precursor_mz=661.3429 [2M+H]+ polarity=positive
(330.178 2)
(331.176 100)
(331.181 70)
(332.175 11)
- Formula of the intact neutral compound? C17H22N4O3
- Which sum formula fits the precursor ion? C34H45N8O6+
- Which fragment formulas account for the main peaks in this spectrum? 331.176 C17H23N4O3+
- Instrument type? Bruker timsTOF Pro 2
- Energy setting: 20 eV
- CCS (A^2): 233.6
